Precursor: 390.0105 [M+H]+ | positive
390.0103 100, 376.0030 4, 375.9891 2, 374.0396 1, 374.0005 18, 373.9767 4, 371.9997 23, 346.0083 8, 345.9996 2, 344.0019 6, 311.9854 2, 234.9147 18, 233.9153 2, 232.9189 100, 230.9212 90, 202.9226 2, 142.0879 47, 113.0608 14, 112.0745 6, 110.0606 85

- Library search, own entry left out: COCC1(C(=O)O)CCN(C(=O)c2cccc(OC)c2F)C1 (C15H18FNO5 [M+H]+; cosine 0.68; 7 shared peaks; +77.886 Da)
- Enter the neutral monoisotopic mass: 389.0029
- Neutral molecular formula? C15H17BrClNO4
- Give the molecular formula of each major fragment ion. 371.9997 C15H16BrClNO3+, 230.9212 C8H5BrClO+, 142.0879 C7H12NO2+, 113.0608 C6H9O2+, 110.0606 C6H8NO+
- Which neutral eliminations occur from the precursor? H2O (water) to 371.9997
- Ring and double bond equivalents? 7
- Name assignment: 1-(4-bromo-3-chloro-5-methylbenzoyl)-3-(methoxymethyl)pyrrolidine-3-carboxylic acid
- Which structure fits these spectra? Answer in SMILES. COCC1(C(=O)O)CCN(C(=O)c2cc(C)c(Br)c(Cl)c2)C1
- Instrument: Bruker timsTOF Pro 2
- Energy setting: 20 eV
- Collision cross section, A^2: 179.6
